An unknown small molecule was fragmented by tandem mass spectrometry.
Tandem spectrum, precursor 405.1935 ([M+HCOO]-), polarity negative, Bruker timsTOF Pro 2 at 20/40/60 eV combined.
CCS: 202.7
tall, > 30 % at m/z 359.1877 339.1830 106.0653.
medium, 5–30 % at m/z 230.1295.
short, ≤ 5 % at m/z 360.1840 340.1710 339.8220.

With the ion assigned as [M+HCOO]-, the free molecule has mass 405.1935 - 44.9982 = 360.1953.
51 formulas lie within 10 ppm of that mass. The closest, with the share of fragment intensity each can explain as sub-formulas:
C22H24N4O +0.8 ppm, 100%
C12H22F2N10O +1.9 ppm, 100%
C19H25FN4O2 -2.4 ppm, 100%
C17H24F4N4 +4.4 ppm, 100%
Both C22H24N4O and C19H25FN4O2 rationalize the MS/MS pattern to the same extent, and the correct formula is C19H25FN4O2 (-2.4 ppm, RDBE 9).
Working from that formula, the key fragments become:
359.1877 C19H24FN4O2-, loss of formic acid from the adduct (CH2O2)
339.1830 C19H23N4O2-, loss of CH3FO2
230.1295 C13H16N3O-, loss of C7H10FNO3
106.0653 C7H8N-, loss of C13H18FN3O4
The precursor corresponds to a C19H25FN4O2 species with structure Cc1ccc(CC(=O)NCC2CC(F)CN2Cc2c(C)noc2C)cn1.
